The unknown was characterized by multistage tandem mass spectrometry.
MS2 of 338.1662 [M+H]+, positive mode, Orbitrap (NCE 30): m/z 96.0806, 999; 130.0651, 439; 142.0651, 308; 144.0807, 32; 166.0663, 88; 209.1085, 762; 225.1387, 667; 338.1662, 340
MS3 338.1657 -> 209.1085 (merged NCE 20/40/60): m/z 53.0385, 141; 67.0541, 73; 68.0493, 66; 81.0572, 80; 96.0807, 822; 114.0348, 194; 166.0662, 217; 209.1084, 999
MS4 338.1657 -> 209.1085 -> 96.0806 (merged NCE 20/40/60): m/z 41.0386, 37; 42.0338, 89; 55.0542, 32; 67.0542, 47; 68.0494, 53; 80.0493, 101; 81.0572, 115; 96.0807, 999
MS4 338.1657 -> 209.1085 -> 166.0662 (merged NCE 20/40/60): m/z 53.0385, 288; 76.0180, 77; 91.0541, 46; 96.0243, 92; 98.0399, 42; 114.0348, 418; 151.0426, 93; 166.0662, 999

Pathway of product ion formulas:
C20H21FN3O+ -(C9H7N)-> C11H14FN2O+ -(C5H4FNO)-> C6H10N+
C20H21FN3O+ -(C9H7N)-> C11H14FN2O+ -(C2H5N)-> C9H9FNO+
Formula: C20H20FN3O
Smiles: Fc1ccc(OCC2CCN(Cc3ccnc4ccccc34)C2)nc1
